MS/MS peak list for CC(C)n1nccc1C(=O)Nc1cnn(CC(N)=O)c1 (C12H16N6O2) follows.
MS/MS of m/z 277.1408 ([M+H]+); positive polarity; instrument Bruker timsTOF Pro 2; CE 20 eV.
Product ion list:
235.0948 1000 "C9H11N6O2+"; 141.0778 532 "C5H9N4O+"; 190.0731 385 "C8H8N5O+"; 95.0243 136 "C4H3N2O+"; 232.1200 79 "C11H14N5O+"; 277.1407 68 "C12H17N6O2+"; 178.0731 44 "C7H8N5O+"; 218.0678 39 "C9H8N5O2+"; 217.0835 25 "C9H9N6O+"
CCS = 159.1
